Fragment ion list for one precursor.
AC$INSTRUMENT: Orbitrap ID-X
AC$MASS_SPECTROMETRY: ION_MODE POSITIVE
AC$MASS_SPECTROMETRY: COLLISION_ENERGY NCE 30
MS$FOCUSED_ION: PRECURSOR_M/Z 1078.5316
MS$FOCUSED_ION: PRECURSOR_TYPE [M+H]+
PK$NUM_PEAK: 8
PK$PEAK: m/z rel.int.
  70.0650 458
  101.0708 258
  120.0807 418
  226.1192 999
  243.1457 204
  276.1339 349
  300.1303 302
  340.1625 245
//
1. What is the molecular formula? C50H71N13O14
2. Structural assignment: C1CC(C(=O)NC(CCC(N)=O)C(=O)NC(CC(N)=O)C(=O)NCC(=O)NC(CCC(N)=O)C(=O)NC(Cc2ccccc2)C(=O)NC(C(=O)O)C(C)CC)N(C(=O)C(CCC(N)=O)NC(=O)C(N)Cc2ccccc2)C1
3. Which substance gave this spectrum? Nucleoprotein (396-404)
